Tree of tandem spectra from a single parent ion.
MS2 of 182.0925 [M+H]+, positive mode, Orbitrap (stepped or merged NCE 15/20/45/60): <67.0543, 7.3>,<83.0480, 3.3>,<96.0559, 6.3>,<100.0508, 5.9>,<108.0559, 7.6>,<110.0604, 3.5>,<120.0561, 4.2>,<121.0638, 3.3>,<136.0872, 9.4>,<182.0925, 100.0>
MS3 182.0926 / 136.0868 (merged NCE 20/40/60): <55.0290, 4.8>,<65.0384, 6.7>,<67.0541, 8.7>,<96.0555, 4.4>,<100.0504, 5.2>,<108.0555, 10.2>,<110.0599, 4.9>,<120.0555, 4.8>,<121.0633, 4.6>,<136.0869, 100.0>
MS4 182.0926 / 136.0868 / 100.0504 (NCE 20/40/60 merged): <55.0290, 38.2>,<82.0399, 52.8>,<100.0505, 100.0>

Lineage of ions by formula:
C8H12N3O2+, minus CH2O2 gives C7H10N3+
Formula	C8H11N3O2
Smiles	n1cn2c(n1)CCC(C(=O)O)CC2
